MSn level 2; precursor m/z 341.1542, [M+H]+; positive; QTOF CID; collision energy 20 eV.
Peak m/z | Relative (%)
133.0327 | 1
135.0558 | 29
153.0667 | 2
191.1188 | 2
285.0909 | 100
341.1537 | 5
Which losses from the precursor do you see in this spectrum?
C4H8 (butene) to 285.0909
Neutral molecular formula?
C16H24N2O4S
Give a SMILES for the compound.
CC(C)(C)n1nc(C(=O)OC2CCCS(=O)(=O)C2)cc1C1CC1
